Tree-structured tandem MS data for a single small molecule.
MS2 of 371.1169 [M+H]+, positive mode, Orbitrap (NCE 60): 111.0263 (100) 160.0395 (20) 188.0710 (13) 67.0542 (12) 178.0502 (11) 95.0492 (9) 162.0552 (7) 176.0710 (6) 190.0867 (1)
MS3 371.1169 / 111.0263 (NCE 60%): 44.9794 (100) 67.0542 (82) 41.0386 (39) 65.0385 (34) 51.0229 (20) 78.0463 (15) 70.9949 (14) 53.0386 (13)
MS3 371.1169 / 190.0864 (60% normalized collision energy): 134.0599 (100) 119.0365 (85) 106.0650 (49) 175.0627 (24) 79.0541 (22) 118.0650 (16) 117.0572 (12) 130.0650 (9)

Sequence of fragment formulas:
C18H19N4O3S+, minus C12H12N4O3 gives C6H7S+
Determine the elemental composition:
C18H18N4O3S
Inferred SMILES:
C(C)(NC(=O)c1nnn(-c2ccc3c(c2)OCCO3)c1C)c1ccsc1
